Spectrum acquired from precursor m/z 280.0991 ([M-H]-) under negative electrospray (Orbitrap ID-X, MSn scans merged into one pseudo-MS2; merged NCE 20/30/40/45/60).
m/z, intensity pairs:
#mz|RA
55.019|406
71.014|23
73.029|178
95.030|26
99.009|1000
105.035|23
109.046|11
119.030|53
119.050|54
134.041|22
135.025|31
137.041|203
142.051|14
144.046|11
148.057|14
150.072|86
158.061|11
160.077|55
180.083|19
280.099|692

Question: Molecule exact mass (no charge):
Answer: 281.1063
Question: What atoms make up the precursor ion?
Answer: C14H15FNO4-
Question: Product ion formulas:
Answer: 160.077 C10H10NO-; 150.072 C9H9FN-; 137.041 C8H6FO-; 119.050 C8H7O-; 119.030 C8H4F-; 99.009 C4H3O3-; 73.029 C3H5O2-; 55.019 C3H3O-
Question: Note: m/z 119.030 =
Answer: C8H4F-
Question: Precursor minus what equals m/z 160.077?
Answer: C4H5FO3
Question: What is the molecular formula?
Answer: C14H16FNO4
Question: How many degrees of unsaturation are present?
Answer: 7
Question: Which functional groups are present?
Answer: carboxylic acid, amide, benzene ring, morpholine, aryl fluoride
Question: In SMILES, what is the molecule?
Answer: O=C(O)CCC(=O)N1CCOC(c2ccc(F)cc2)C1
